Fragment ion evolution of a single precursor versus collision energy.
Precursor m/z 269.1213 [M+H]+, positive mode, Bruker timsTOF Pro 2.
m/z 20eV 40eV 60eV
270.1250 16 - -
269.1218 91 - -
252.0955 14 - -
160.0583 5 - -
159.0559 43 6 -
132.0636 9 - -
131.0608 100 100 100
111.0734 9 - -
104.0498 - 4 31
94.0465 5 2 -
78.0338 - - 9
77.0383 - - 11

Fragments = 252.0955 C12H12F2N3O+; 159.0559 C9H7N2O+; 131.0608 C8H7N2+
Formula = C12H14F2N4O
Smiles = NCC(F)(F)CNC(=O)Cc1c[nH]c2ncccc12
